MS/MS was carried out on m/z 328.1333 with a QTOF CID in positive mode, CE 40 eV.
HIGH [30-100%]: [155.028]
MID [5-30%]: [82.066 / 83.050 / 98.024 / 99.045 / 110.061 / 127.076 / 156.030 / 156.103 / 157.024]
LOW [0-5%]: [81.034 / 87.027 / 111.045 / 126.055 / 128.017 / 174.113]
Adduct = [M+H]+
Neutral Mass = 327.1253
Precursor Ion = C14H22N3O4S+
Formula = C14H21N3O4S
Smiles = O=C(OCC)C1(O)CCN(C(=O)Nc2nc(C)c(C)s2)CC1
Name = ethyl 1-[(4,5-dimethyl-1,3-thiazol-2-yl)carbamoyl]-4-hydroxypiperidine-4-carboxylate
